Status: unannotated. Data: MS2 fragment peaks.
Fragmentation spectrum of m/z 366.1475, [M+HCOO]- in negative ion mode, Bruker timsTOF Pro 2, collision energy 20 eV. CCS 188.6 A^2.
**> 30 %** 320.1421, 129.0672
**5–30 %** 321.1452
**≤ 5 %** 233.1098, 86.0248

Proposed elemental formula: C16H20FN3O3. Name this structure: N4-[(1r,3r)-3-(3-fluorophenyl)cyclobutyl]morpholine-2,4-dicarboxamide. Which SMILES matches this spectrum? NC(=O)C1CN(C(=O)NC2CC(c3cccc(F)c3)C2)CCO1.
